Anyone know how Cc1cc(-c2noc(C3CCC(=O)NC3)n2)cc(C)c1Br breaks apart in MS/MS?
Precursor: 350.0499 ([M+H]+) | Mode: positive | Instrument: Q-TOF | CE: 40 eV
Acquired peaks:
Product m/z | rel_int [%]
--- | ---
70.066 | 37
80.050 | 3
81.033 | 2
98.061 | 100
104.062 | 5
108.045 | 3
126.055 | 5
146.084 | 4
182.982 | 7
200.092 | 3
214.112 | 7
225.002 | 23
225.102 | 4
226.110 | 2
227.116 | 2
CCS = 183.9
